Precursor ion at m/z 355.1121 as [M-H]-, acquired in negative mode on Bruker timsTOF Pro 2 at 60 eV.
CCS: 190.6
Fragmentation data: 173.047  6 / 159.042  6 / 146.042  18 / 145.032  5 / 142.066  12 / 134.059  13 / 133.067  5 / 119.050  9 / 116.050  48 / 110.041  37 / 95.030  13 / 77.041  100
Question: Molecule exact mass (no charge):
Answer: 356.1172
Question: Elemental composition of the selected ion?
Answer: C19H16FN2O4-
Question: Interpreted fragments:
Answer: 146.042 C9H5FN-; 142.066 C10H8N-; 119.050 C8H7O-; 116.050 C8H6N-; 110.041 C6H5FN-; 95.030 C6H4F-
Question: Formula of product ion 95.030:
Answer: C6H4F-
Question: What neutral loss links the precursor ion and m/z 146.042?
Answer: C10H11NO4
Question: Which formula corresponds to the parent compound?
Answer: C19H17FN2O4
Question: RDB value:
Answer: 12
Question: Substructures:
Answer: carboxylic acid; amide; lactam; benzene ring; aryl fluoride
Question: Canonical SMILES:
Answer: CN(C(=O)c1ccc(C(=O)O)cc1)C1CCN(c2ccccc2F)C1=O
